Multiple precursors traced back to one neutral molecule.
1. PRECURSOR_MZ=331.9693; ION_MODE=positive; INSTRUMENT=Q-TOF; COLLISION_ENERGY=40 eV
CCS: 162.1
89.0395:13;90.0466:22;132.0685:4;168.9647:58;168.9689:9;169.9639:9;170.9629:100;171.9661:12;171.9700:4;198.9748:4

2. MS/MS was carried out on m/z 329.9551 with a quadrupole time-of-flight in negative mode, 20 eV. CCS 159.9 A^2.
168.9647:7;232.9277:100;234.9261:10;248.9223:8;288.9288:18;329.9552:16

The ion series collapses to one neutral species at 330.9620 from 331.9693 as [M+H]+; 330.9624 from 329.9551 as [M-H]-.
Elemental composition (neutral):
C10H10BrN3O3S
Write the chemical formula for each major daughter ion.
from the [M+H]+ precursor, 168.9647 C7H6Br+, 90.0466 C7H6+, 89.0395 C7H5+
Translate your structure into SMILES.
Cc1cc(Br)ccc1S(=O)(=O)Nc1nonc1C
Identify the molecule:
4-bromo-2-methyl-N-(4-methyl-1,2,5-oxadiazol-3-yl)benzene-1-sulfonamide
